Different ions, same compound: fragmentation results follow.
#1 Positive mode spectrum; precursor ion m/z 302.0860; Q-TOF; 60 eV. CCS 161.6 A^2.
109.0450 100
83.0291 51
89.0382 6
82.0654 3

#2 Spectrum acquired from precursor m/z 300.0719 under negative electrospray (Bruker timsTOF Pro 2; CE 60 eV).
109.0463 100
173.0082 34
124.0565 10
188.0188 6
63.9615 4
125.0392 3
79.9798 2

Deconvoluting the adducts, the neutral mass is 301.0787 from 302.0860 as [M+H]+; 301.0792 from 300.0719 as [M-H]-.
Q: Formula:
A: C13H16FNO4S
Q: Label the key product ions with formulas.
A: from the [M+H]+ precursor, 109.0450 C7H6F+, 89.0382 C7H5+
Q: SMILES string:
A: S(=O)(=O)(c1ccc(F)c(C)c1)N1CCC(C)(C(=O)O)C1
